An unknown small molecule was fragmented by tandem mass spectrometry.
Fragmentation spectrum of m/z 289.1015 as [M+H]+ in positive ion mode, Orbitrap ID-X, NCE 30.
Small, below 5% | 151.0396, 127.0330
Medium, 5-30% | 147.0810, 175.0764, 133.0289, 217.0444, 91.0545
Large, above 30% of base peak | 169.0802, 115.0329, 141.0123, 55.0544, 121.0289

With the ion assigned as [M+H]+, the free molecule has mass 289.1015 - 1.0073 = 288.0942.
Got 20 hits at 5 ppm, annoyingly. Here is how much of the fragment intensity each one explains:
C12H17FN2O3S -0.6 ppm, 98%
C8H16N8S2 +1.0 ppm, 63%
C13H21O3PS -2.4 ppm, 39%
C7H18ClFN6OS +2.4 ppm, 67%
C15H16N2O2S +3.4 ppm, 99%
Assigned: C15H16N2O2S; ppm error +3.4; rings + double bonds 9.
Observed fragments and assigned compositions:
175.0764 C11H11O2+, loss of C4H6N2S
147.0810 C10H11O+, loss of C5H6N2OS
141.0123 C5H5N2OS+, loss of C10H12O
133.0289 C8H5O2+, loss of C7H12N2S
121.0289 C7H5O2+, loss of C8H12N2S
115.0329 C4H7N2S+, loss of C11H10O2
55.0544 C4H7+, loss of C11H10N2O2S
For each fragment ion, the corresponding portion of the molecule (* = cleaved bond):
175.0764 *C(=O)c1ccccc1OCC1CC1
147.0810 *c1ccccc1OCC1CC1
141.0123 *C(=O)Nc1ncc(C)s1
133.0289 *COc1ccccc1C(*)=O
Match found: C15H16N2O2S / Cc1cnc(NC(=O)c2ccccc2OCC2CC2)s1
